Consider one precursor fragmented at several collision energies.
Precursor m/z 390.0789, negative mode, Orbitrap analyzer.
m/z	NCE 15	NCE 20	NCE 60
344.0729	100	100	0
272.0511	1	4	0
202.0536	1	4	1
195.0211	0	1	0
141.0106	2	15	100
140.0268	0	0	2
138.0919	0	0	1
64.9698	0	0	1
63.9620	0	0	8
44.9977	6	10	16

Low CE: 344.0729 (C15H19ClNO4S-) most intense. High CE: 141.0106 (C7H6ClO-) most intense.
Adduct: [M+HCOO]-
Formula: C15H20ClNO4S
Smiles: C1CS(=O)(=O)CCC1NC(=O)C(C)Oc1cc(C)ccc1Cl
